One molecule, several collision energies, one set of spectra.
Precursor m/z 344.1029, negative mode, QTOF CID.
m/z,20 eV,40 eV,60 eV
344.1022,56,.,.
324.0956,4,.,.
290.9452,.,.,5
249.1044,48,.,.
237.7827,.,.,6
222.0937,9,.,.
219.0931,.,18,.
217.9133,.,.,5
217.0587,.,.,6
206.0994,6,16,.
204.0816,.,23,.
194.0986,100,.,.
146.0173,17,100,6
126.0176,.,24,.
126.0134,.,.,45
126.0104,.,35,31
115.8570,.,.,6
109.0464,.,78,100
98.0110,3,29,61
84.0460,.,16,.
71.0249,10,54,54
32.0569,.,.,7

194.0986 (C11H13FNO-) dominates at low energy and 109.0464 (C7H6F-) at high energy.
1. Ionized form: [M-H]-
2. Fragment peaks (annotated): 194.0986 C11H13FNO-, 146.0173 C4H2F2N3O-, 126.0104 C4HFN3O-, 109.0464 C7H6F-, 84.0460 C4H6NO-, 71.0249 C2H3N2O-
3. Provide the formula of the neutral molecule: C15H15F4N3O2
4. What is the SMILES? CC(CC(=O)NCc1nc(C(F)(F)F)no1)Cc1cccc(F)c1
